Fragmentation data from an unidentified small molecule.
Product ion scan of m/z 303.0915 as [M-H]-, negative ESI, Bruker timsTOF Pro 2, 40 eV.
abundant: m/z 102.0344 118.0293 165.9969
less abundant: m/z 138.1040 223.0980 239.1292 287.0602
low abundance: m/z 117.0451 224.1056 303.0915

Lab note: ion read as [M-H]-, so M = 303.0915 + 1.0073 = 304.0988 Da.
Even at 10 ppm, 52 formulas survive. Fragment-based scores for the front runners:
C14H16N4O2S -2.0 ppm, 100%
C11H17FN4O3S -5.8 ppm, 100%
C12H21N2O3PS -7.5 ppm, 99%
Product-ion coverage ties C14H16N4O2S with C11H17FN4O3S; formula assigned as C14H16N4O2S (-2.0 ppm, RDBE 9).
What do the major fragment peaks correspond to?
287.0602 C13H11N4O2S-, loss of CH4
165.9969 C7H4NO2S-, loss of C7H11N3
138.1040 C7H12N3-, loss of C7H3NO2S
102.0344 C7H4N-, loss of C7H11N3O2S
For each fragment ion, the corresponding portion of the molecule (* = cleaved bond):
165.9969 *S(=O)(=O)c1ccc(C#N)cc1
138.1040 *Nc1cc(C(C)(C)C)n[nH]1
102.0344 *c1ccc(C#N)cc1
Compound: N-(3-tert-butyl-1H-pyrazol-5-yl)-4-cyanobenzene-1-sulfonamide. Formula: C14H16N4O2S. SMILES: CC(C)(C)c1cc(NS(=O)(=O)c2ccc(C#N)cc2)[nH]n1.
